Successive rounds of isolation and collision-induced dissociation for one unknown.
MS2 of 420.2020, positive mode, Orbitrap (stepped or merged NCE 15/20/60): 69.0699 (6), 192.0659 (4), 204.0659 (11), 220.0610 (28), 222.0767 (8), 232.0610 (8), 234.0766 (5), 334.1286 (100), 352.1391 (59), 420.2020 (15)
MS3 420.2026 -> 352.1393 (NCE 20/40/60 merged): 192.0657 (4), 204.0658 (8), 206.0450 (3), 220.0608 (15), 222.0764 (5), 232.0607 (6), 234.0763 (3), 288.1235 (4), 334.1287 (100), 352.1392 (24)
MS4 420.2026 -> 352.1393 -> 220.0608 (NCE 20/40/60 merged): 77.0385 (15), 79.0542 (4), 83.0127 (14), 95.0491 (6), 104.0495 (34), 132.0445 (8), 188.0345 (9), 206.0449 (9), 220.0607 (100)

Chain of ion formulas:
C22H30NO7+ -(C5H8)-> C17H22NO7+ -(C6H12O3)-> C11H10NO4+
Q: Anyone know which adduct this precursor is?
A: [M+H]+
Q: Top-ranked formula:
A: C22H29NO7
Q: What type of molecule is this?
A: Amino acids, peptides, and analogues
Q: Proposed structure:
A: CCC(C)C(C(=O)O)N1Cc2c(OCC=C(C)C)c(C)c(OC)c(C(=O)O)c2C1=O
